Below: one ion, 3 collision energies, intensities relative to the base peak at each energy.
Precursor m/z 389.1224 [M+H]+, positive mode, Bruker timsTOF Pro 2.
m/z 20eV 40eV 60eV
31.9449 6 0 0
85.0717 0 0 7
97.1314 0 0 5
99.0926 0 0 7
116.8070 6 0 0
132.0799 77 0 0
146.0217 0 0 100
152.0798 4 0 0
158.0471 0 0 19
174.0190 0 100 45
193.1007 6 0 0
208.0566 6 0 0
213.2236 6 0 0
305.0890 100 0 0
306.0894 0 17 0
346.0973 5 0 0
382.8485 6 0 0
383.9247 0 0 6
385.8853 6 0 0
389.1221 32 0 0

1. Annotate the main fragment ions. 146.0217 C6H3F3N+; 132.0799 C9H10N+
2. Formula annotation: C19H15F3N4O2
3. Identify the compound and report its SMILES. c1cccc2c1CN(C(=O)c1ccc(C(F)(F)F)nc1)C(c1nnc(C)o1)C2
